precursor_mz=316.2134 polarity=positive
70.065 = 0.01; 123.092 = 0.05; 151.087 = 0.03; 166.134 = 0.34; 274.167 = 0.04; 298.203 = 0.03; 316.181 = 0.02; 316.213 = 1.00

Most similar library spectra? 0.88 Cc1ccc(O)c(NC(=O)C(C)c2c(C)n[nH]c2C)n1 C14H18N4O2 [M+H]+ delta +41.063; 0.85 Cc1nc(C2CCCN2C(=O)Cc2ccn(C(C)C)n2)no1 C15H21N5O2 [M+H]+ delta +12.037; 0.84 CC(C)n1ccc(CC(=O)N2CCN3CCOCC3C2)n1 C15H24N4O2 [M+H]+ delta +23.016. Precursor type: [M+H]+. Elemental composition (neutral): C17H25N5O. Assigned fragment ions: 298.203 C17H24N5+, 274.167 C14H20N5O+, 166.134 C9H16N3+, 151.087 C8H11N2O+, 123.092 C7H11N2+. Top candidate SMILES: n1ccc(C2CCCN(C(=O)Cc3ccn(C(C)C)n3)C2)n1C. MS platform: Orbitrap ID-X. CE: NCE 20%.
